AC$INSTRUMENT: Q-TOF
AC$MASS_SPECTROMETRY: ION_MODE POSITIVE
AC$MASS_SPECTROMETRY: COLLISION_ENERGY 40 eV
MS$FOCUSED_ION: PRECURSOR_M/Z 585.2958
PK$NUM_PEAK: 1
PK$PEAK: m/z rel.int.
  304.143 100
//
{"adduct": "[2M+Na]+", "neutral_mass": "281.1528", "formula": "C17H19N3O"}
